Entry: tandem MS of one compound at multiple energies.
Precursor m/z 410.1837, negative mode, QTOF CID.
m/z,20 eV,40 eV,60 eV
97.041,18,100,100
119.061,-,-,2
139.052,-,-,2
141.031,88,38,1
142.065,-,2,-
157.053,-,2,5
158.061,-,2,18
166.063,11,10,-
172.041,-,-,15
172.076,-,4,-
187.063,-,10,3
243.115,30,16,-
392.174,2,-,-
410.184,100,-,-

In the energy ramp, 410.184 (C21H24N5O4-) starts as the base peak and 97.041 (C4H5N2O-) ends as it.
The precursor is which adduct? [M-H]-
Which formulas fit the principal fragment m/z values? 243.115 C14H15N2O2-; 166.063 C7H8N3O2-; 97.041 C4H5N2O-
Give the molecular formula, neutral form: C21H25N5O4
Translate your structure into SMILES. c1(-n2nc(C)c(C3COCCN3C(=O)c3cn(C)c(=O)[nH]3)c2C)cccc(OC)c1
